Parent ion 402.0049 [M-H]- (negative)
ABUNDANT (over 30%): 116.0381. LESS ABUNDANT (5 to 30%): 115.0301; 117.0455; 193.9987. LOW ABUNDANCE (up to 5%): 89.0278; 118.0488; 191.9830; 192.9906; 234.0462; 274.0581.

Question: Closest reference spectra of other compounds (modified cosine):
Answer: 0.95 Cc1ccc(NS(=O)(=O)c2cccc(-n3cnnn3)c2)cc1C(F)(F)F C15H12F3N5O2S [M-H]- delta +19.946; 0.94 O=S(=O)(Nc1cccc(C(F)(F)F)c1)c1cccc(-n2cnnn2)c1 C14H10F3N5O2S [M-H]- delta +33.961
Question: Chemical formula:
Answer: C14H9ClF3N5O2S
Question: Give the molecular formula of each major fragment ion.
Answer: 193.9987 C7H4ClF3N-, 191.9830 C7H2ClF3N-
Question: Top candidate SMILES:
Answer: O=S(=O)(Nc1ccc(Cl)c(C(F)(F)F)c1)c1cccc(-n2cnnn2)c1
Question: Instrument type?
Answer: Bruker timsTOF Pro 2
Question: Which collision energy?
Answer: 60 eV
Question: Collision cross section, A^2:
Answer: 180.2
